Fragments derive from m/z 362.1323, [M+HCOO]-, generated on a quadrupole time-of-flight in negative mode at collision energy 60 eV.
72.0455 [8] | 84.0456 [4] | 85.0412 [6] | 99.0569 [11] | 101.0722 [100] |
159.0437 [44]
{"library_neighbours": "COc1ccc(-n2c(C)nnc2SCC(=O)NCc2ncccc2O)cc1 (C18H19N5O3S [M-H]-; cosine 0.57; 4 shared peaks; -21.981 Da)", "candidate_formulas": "C9H21F2N5O3S (+2.5 ppm), C14H18F3N3O2 (-3.2 ppm), C11H20ClN7O2 (-8.2 ppm), C12H23F3NO3P (-8.4 ppm); 40 CHNOPSFCl formulas within 10 ppm", "formula": "C14H18F3N3O2", "fragments": "159.0437 C8H6F3-; 101.0722 C4H9N2O-; 99.0569 C4H7N2O-; 85.0412 C3H5N2O-; 72.0455 C3H6NO-", "smiles": "CC(=O)NCCNC(=O)NCc1ccc(C(F)(F)F)cc1C"}
